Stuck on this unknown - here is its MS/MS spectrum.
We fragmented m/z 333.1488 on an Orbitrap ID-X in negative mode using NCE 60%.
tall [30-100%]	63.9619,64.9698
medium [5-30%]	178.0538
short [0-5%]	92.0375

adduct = [M-H]-
neutral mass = 334.1562
precursor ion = C14H25N2O5S-
fragments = 178.0538 C6H12NO3S-; 64.9698 HO2S-; 63.9619 O2S-
formula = C14H26N2O5S
rdbe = 3
groups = carboxylic acid, sulfonamide, piperidine, morpholine
smiles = O=C(O)C1CC(C)(C)CCN1S(=O)(=O)N1CCOC(C)(C)C1
